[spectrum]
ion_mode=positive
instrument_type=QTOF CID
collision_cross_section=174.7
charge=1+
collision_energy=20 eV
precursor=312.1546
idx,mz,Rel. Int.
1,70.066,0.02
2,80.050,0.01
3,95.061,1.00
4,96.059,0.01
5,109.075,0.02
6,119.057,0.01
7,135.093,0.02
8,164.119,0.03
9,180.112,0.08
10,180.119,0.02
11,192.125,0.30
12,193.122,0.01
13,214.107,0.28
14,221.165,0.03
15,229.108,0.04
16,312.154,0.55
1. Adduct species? [M+Na]+
2. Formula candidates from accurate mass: C13H19N7O (+0.9 ppm), C11H24N5O2P (-4.8 ppm), C12H24ClN5O (-5.4 ppm), C15H25F2NS (-7.6 ppm), C17H23NO3 (-8.3 ppm); 14 CHNOPSFCl formulas within 10 ppm
3. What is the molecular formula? C13H19N7O
4. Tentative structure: CCc1nc(C2CCCN2Cc2nnnn2C2CC2)no1
